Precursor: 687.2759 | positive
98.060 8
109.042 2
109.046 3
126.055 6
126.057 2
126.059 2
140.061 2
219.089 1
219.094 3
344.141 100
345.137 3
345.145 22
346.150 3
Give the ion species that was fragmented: [2M+H]+
Give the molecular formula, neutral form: C18H18FN3O3
Substructure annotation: amide, lactam, benzene ring, pyridine, aryl fluoride
Elucidated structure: O=C(CN1CCCC1=O)Nc1ccc(=O)n(Cc2cccc(F)c2)c1
Compound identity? N-{1-[(3-fluorophenyl)methyl]-6-oxo-1,6-dihydropyridin-3-yl}-2-(2-oxopyrrolidin-1-yl)acetamide
Instrument: Bruker timsTOF Pro 2
Energy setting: 40 eV
Collision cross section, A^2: 274.1
